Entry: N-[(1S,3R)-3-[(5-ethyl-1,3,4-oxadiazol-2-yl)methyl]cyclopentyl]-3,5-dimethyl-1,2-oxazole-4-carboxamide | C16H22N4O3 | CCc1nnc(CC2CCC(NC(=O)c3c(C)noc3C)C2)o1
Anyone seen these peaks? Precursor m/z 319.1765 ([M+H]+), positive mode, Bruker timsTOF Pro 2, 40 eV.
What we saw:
| m/z | rel. int. |
|---|---|
| 82.030 | 93 |
| 113.072 | 22 |
| 124.040 | 100 |
| 126.092 | 3 |
| 179.119 | 37 |
